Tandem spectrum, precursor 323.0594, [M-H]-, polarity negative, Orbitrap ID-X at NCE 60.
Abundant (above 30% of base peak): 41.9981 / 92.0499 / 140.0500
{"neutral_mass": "324.0666", "candidate_formulas": "C18H13ClN2O2 (+0.4 ppm), C9H14F5N2O3P (+1.4 ppm), C14H14FN2O4P (-2.6 ppm), C10H19F3O4S2 (-3.1 ppm), C7H16Cl2F2N6O2 (-4.0 ppm); 43 CHNOPSFCl formulas within 5 ppm", "formula": "C18H13ClN2O2", "fragments": "140.0500 C10H6N-; 92.0499 C6H6N-; 41.9981 CNO-", "groups": "lactam; benzene ring; aryl chloride", "name": "CPYPP", "smiles": "C(=Cc1ccccc1Cl)C=C1C(=O)NN(c2ccccc2)C1=O"}
